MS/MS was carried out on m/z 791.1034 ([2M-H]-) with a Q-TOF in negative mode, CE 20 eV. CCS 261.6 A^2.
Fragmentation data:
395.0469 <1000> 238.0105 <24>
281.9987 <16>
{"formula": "C17H17ClN2O5S"}
